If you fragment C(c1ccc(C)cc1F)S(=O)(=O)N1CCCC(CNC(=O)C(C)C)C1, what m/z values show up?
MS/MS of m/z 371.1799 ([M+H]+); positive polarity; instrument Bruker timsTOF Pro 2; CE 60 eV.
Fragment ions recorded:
123.061 <100>; 103.055 <22>; 77.039 <13>; 97.046 <3>; 96.081 <3>.
Collision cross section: 185.2
